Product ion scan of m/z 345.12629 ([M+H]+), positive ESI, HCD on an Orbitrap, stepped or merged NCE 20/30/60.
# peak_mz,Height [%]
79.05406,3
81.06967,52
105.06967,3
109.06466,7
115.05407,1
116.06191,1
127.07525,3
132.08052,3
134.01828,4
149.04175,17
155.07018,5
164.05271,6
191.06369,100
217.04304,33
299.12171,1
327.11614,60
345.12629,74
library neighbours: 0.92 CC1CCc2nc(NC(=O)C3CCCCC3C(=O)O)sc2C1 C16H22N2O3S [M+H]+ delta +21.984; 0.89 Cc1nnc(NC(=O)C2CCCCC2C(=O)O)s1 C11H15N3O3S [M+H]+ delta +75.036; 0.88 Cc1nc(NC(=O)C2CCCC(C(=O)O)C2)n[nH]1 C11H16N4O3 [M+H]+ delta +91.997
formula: C18H20N2O3S
precursor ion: C18H21N2O3S+
smiles: Cc1ccc(-c2csc(NC(=O)C3CCCCC3C(=O)O)n2)cc1
